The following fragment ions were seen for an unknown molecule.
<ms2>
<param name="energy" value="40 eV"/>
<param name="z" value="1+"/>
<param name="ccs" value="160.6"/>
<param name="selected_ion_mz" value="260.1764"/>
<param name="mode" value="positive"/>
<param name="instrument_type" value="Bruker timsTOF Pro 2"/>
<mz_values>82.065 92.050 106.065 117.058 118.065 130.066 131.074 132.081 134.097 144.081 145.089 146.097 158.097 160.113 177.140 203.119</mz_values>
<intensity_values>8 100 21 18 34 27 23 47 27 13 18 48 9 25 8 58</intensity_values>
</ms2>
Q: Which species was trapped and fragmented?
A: [M+H]+
Q: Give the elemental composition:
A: C15H21N3O
Q: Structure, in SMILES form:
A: C=CCNC(=O)N1CCC(Cc2cccnc2)CC1
